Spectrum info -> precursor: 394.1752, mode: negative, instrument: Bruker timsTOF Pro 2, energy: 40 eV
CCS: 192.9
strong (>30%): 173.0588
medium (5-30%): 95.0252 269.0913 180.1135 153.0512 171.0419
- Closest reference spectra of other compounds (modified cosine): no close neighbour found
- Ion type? [M-H]-
- Anyone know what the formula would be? C20H24F3N3O2
- What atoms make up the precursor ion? C20H23F3N3O2-
- Fragment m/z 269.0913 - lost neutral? C7H11NO
- Top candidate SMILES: CC(Cc1nc(CC(=O)NC2CCCCC2)no1)c1cccc(C(F)(F)F)c1
- Known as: N-cyclohexyl-2-(5-{2-[3-(trifluoromethyl)phenyl]propyl}-1,2,4-oxadiazol-3-yl)acetamide
